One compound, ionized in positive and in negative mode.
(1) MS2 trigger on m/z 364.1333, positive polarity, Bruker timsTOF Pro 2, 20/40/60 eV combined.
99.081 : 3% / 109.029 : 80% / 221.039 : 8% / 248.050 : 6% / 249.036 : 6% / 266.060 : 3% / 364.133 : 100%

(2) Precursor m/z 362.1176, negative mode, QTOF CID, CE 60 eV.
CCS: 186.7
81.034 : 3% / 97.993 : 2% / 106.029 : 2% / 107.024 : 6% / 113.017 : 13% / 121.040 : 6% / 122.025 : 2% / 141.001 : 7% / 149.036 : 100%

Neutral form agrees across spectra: 363.1260 from 364.1333 as [M+H]+, 363.1249 from 362.1176 as [M-H]-.
- Chemical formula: C17H21N3O4S
- Top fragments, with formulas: from the [M+H]+ precursor, 248.050 C11H10N3O2S+, 221.039 C10H9N2O2S+, 109.029 C6H5O2+, 99.081 C6H11O+
- Putative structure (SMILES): Cc1occc1C(=O)Nc1nc(CC(=O)NC(C)C2CCOC2)cs1
